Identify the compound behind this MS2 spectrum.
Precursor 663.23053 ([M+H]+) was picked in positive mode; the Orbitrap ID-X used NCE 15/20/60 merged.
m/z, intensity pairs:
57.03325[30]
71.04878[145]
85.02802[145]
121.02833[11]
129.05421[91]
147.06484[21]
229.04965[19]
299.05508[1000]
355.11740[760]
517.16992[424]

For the [M+H]+ case the neutral comes to 663.23053 - 1.0073 = 662.2233 Da.
Mass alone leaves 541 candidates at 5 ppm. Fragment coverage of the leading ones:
C34H38N4O6S2 0.0 ppm, 100%
C26H40ClN6O10P +0.1 ppm, 100%
C31H34ClF3N6O5 +0.2 ppm, 100%
C26H34N10O9S +0.2 ppm, 100%
C32H38O15 +3.3 ppm, 100%
Fragment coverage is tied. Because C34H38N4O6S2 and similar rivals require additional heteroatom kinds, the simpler C32H38O15 is chosen (+3.3 ppm; RDBE 14).
How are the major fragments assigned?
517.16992 C26H29O11+, loss of an anhydro-deoxyhexose (C6H10O4)
355.11740 C20H19O6+, loss of C12H20O9
129.05421 C6H9O3+, loss of C26H30O12
85.02802 C4H5O2+, loss of C28H34O13
71.04878 C4H7O+, loss of C28H32O14
The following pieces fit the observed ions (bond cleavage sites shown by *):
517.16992 *Oc1c(-c2ccc(O)cc2)oc2c(CC=C(C)C)c(OC3OC(CO)C(O)C(O)C3O)cc(O)c2c1=O
355.11740 *Oc1cc(O)c2c(=O)c(O*)c(-c3ccc(O)cc3)oc2c1CC=C(C)C
85.02802 *C(C)C(O)C(*)O
It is Epimedoside A, C32H38O15; SMILES string o1c(-c2ccc(O)cc2)c(OC2OC(C)C(O)C(O)C2O)c(=O)c2c(O)cc(OC3OC(CO)C(O)C(O)C3O)c(CC=C(C)C)c12.
